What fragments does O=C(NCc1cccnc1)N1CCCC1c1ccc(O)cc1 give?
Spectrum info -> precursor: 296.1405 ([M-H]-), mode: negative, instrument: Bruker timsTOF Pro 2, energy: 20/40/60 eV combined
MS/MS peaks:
93.035 | 11.4 [C6H5O-]
131.050 | 4.3 [C9H7O-]
132.058 | 22.9 [C7H6N3-]
145.066 | 10.4 [C10H9O-]
150.068 | 10.8 [C7H8N3O-]
162.093 | 100.0 [C10H12NO-]
296.140 | 6.9 [C17H18N3O2-]
Collision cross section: 171.1
